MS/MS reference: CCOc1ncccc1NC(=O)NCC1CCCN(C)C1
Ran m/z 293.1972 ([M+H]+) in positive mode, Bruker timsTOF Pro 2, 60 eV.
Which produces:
[137.0353,999] = C6H5N2O2+, [119.0246,722] = C6H3N2O+, [112.1127,294] = C7H14N+, [111.0560,323] = C5H7N2O+, [110.0971,357] = C7H12N+, [93.0453,681] = C5H5N2+, [91.0296,650] = C5H3N2+, [81.0460,321] = C4H5N2+
Ion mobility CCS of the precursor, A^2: 179.3
